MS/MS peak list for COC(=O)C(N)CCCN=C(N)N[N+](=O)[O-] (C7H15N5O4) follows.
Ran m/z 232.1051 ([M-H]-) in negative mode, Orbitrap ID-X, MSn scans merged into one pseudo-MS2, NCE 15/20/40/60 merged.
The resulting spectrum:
- dominant [30-100%]: 85.9992 [CN3O2-]
- intermediate [5-30%]: 61.0039 [HN2O2-]	67.0297 [C3H3N2-]	45.9930 [NO2-]
- minor [0-5%]: 41.0141 [CHN2-]	200.0782 [C6H10N5O3-]	138.0670 [C6H8N3O-]	41.9982 [CNO-]	40.0063 [CN2-]	110.0721 [C5H8N3-]
